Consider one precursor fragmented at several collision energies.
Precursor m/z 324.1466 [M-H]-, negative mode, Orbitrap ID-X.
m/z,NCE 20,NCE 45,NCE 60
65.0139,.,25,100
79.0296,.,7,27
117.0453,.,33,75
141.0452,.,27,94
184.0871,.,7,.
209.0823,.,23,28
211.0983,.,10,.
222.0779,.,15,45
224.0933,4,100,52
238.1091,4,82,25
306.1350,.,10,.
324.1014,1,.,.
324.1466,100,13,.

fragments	238.1091 C13H12N5-, 224.0933 C12H10N5-, 222.0779 C12H8N5-, 211.0983 C12H11N4-, 209.0823 C12H9N4-
formula	C17H19N5O2
smiles	Cc1nc(NCC2(O)CCOC2)c2cnn(-c3ccccc3)c2n1
